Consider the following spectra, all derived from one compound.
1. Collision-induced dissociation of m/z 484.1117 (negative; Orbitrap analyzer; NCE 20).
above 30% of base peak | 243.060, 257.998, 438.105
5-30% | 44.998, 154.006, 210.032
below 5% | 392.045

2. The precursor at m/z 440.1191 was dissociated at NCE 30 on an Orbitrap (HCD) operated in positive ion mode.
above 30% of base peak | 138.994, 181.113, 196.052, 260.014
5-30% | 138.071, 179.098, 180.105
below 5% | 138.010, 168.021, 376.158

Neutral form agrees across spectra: 439.1135 from 484.1117 as [M+HCOO]-, 439.1118 from 440.1191 as [M+H]+.
Formula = C20H23ClFN3O3S
Fragments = from the [M+HCOO]- precursor, 438.105 C20H22ClFN3O3S-
Smiles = C1CN(c2ccc(F)cc2)CCN1S(=O)(=O)CCCNC(=O)c1ccc(Cl)cc1
